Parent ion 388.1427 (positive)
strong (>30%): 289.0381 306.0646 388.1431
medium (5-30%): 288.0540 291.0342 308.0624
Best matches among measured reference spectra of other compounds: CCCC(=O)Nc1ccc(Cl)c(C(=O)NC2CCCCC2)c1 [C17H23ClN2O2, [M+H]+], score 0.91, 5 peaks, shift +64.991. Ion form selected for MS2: [M+H]+. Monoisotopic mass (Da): 387.1350. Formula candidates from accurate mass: C20H22ClN3O3 (+1.2 ppm), C19H27Cl2NO3 (-3.6 ppm), C11H23F2N7O2S2 (+8.1 ppm); 111 CHNOPSFCl formulas within 10 ppm. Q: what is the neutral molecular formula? C20H22ClN3O3. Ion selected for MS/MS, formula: C20H23ClN3O3+. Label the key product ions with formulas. 306.0646 C14H13ClN3O3+, 289.0381 C14H10ClN2O3+, 288.0540 C14H11ClN3O2+. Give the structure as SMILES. c1(NC(=O)c2ccn(C)c(=O)c2)ccc(Cl)c(C(=O)NC2CCCCC2)c1. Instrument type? Bruker timsTOF Pro 2. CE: 20 eV. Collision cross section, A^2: 190.7.
